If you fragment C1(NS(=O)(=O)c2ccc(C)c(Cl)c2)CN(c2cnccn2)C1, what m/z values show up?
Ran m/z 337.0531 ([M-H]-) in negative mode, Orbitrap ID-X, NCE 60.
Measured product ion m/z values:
63.962|100 O2S-
188.977|58
64.970|49 HO2S-
230.004|41
125.016|39 C7H6Cl-
93.045|18 C5H5N2-
120.056|18 C6H6N3-
139.031|14
166.006|10
203.988|10
196.970|8
105.996|6 C2H4NO2S-
